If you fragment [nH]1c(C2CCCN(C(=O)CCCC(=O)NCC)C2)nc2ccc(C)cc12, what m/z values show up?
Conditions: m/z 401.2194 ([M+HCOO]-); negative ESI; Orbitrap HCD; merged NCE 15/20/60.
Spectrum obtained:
+++, >30% | 214.1350 / 355.2137
++, 5-30% | 145.0769
